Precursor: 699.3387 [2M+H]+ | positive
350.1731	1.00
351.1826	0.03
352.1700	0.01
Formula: C18H19N7O
Fragments: 350.1731 C18H20N7O+
Instrument: Bruker timsTOF Pro 2
Collision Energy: 20 eV
Ccs: 278.8
